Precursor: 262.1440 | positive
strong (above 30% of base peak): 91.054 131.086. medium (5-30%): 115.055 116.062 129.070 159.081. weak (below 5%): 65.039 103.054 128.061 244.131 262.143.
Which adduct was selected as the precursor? [M+H]+
MolecularFormula: C15H19NO3
Composition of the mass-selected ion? C15H20NO3+
Propose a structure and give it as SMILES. c1(C)ccccc1C1(C(=O)N(C)CCC(=O)O)CC1
Library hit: 3-{N-methyl-1-[1-(2-methylphenyl)cyclopropyl]formamido}propanoic acid
Which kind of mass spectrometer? Bruker timsTOF Pro 2
CE: 20/40/60 eV combined
CCS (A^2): 155.9
